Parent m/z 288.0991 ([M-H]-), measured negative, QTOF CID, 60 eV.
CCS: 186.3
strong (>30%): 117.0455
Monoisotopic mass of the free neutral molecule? 289.1063. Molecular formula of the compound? C14H15N3O4. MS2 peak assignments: 117.0455 C7H5N2-. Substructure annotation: carboxylic acid; amide; pyridine; morpholine; pyrazole. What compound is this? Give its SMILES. O=C(O)CC1CN(C(=O)c2cnn3ccccc23)CCO1.
